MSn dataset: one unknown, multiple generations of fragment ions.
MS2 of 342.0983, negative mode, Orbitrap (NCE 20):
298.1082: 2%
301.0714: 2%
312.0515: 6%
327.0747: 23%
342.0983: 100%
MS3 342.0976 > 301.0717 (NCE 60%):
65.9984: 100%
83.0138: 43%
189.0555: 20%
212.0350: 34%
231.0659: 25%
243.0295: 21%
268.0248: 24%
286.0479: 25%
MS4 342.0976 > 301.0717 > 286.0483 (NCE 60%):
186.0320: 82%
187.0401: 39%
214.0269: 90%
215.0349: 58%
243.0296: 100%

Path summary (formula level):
C18H16NO6- -(C2H3N)-> C16H13O6- -(CH3)-> C15H10O6-
adduct	[M-H]-
formula	C18H17NO6
name	Usenamine A
smiles	C(C)(=O)c1c(O)c(C)c(O)c2c1OC1=CC(=O)C(=C(C)N)C(=O)C12C
reported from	Dolichousnea longissima
